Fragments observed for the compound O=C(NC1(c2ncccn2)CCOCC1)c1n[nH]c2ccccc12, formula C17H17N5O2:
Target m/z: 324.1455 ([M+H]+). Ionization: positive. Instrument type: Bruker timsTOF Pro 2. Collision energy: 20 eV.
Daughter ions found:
324.146 [0.111] [C17H18N5O2+]
163.087 [1.000] [C9H11N2O+]
162.067 [0.086] [C8H8N3O+]
145.040 [0.074] [C8H5N2O+]
133.077 [0.365] [C8H9N2+]
